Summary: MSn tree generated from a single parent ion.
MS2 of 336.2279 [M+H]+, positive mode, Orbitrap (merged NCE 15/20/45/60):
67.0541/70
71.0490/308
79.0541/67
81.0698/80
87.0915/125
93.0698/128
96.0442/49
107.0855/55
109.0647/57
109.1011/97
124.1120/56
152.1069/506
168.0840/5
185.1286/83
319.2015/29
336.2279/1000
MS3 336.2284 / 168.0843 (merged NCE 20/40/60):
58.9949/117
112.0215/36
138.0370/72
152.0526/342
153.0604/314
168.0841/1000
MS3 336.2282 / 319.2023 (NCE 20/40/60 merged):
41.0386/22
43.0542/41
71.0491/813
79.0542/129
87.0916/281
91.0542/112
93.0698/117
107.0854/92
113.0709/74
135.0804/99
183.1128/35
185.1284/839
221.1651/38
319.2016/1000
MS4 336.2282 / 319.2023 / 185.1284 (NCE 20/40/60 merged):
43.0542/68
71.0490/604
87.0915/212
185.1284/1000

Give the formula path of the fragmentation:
C18H30N3O3+, minus H3N gives C18H27N2O3+, minus C9H10O gives C9H17N2O2+
formula: C18H29N3O3
smiles: O=C(CC1CC2CCC(C1)N2)N1CCN(C(=O)C2CCCO2)CC1
